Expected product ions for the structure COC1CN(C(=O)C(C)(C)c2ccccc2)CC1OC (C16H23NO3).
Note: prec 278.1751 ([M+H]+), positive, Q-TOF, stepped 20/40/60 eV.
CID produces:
Big peaks [over 30%]: 91.0553,119.0864. Mid-size peaks [5 to 30%]: 132.1025,278.1755.
